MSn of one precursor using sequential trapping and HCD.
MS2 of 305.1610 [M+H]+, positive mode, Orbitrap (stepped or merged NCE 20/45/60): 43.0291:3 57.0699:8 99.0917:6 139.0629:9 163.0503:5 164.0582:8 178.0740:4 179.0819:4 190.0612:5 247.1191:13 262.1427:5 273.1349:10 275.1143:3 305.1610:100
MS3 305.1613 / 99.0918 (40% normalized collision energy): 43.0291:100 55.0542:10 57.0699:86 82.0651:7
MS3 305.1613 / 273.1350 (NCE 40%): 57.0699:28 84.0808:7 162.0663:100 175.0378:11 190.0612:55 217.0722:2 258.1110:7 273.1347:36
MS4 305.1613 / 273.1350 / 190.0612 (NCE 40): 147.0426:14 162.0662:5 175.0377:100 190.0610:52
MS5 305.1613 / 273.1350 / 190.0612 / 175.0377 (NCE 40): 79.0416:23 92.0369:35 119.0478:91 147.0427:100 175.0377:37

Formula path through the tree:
C15H21N4O3+, minus CH4O gives C14H17N4O2+
formula: C15H20N4O3
smiles: COc1ccc(OC)c(Nc2nc(=O)c(C(C)(C)C)n[nH]2)c1
